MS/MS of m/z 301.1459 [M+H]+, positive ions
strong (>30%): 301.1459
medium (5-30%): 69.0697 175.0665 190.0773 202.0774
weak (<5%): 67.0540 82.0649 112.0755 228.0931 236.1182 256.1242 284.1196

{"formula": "C16H17FN4O", "fragments": "202.0774 C11H9FN3+; 190.0773 C10H9FN3+; 175.0665 C10H8FN2+; 112.0755 C6H10NO+; 69.0697 C5H9+", "smiles": "O=C(Nc1ncnc(-c2ccccc2)c1F)C1CCNCC1", "name": "N-(5-Fluoro-6-phenylpyrimidin-4-yl)piperidine-4-carboxamide", "instrument": "Orbitrap ID-X", "collision_energy": "NCE 20/60 merged"}
